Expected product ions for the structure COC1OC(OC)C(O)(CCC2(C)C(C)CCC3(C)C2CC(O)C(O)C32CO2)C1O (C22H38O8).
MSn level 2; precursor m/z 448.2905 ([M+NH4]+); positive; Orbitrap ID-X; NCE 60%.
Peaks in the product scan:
+++ > 30 %: m/z 79.054; 81.070; 91.054; 93.070; 95.085; 105.070; 107.049; 107.085; 119.085; 121.101; 131.085; 133.101; 143.085; 145.101; 155.085; 157.101; 159.117; 169.101; 171.117; 183.117
